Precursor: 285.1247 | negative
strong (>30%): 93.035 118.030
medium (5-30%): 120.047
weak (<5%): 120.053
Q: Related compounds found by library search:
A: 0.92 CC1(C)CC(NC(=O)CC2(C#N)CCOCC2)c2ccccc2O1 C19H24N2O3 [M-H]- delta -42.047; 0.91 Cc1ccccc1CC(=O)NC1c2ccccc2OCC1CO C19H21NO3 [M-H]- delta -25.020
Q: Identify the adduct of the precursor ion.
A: [M-H]-
Q: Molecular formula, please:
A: C16H18N2O3
Q: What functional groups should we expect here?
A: amide; benzene ring
Q: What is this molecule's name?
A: N-(3,4-dihydro-2H-1-benzopyran-4-yl)-2-(3,5-dimethyl-1,2-oxazol-4-yl)acetamide
Q: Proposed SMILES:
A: Cc1noc(C)c1CC(=O)NC1CCOc2ccccc21
Q: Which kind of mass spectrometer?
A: Bruker timsTOF Pro 2
Q: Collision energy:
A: 60 eV
Q: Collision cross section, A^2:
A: 168.0
